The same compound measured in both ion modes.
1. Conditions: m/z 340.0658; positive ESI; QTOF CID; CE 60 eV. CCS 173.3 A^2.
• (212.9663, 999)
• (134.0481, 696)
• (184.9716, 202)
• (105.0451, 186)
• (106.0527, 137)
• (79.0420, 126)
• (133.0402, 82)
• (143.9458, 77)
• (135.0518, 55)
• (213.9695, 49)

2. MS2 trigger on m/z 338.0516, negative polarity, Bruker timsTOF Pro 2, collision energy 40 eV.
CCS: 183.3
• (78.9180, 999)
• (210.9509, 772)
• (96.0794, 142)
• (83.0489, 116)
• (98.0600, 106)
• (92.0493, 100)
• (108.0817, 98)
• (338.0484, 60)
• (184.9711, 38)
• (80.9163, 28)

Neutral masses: 339.0585 from 340.0658 as [M+H]+, 339.0589 from 338.0516 as [M-H]-.
{"formula": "C14H18BrN3O2", "fragments": "from the [M-H]- precursor, 210.9509 C7H4BrN2O-; 98.0600 C5H8NO-; 92.0493 C6H6N-; 83.0489 C5H7O-; 78.9180 Br-", "smiles": "Cc1ncc(Br)cc1NC(=O)N1CCOCC2(CC2)C1", "name": "N-(5-bromo-2-methylpyridin-3-yl)-5-oxa-8-azaspiro[2.6]nonane-8-carboxamide"}
